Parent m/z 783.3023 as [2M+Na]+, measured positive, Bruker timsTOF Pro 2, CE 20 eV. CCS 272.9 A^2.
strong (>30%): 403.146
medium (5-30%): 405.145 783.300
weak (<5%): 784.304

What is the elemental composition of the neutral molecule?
C22H24N2O2S
